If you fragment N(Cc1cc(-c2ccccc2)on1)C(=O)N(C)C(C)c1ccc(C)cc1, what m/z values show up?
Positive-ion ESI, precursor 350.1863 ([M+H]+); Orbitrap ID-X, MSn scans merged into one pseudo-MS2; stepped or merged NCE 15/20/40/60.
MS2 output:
175.087/100 = C10H11N2O+|119.085/57 = C9H11+|105.033/41|95.049/32|91.054/22 = C7H7+|77.039/20 = C6H5+|103.054/19 = C8H7+|130.065/19 = C9H8N+|176.071/12|51.023/12|232.108/11 = C12H14N3O2+|117.070/10 = C9H9+|65.039/10|146.060/7 = C9H8NO+|104.062/4 = C8H8+|78.046/3 = C6H6+
